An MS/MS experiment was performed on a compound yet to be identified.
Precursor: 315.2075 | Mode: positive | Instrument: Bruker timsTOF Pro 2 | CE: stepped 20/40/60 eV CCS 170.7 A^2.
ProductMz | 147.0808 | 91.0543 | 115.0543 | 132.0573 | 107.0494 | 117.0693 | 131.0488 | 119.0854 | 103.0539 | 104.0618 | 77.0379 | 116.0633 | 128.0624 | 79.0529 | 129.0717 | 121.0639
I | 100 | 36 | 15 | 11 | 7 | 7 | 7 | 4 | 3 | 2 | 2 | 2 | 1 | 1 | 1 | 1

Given [M+H]+, one obtains M = 315.2075 - 1.0073 = 314.2002 Da.
Tolerance 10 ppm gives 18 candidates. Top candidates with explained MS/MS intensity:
C12H26N8S +0.3 ppm, 78%
C19H26N2O2 +2.5 ppm, 98%
C9H24F2N8O2 +3.8 ppm, 53%
C14H27ClN6 +5.3 ppm, 85%
C12H23FN8O +7.4 ppm, 89%
C19H26N2O2 (+2.5 ppm, RDBE 8) gives the best fit to the product ions.
Explaining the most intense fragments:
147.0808 C10H11O+, loss of C9H16N2O
132.0573 C9H8O+, loss of C10H19N2O
131.0488 C9H7O+, loss of C10H20N2O
117.0693 C9H9+, loss of C10H18N2O2
115.0543 C9H7+, loss of C10H20N2O2
107.0494 C7H7O+, loss of C12H20N2O
91.0543 C7H7+, loss of C12H20N2O2; benzyl/tropylium
Substructures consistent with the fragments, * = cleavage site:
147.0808 *CC=Cc1ccccc1OC
132.0573 *C=Cc1ccccc1OC
131.0488 *C=Cc1ccccc1OC
117.0693 *CC=Cc1ccccc1*
Spectrum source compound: C1CCN(C(=O)C2CC2)CCN1CC=Cc1ccccc1OC, C19H26N2O2.
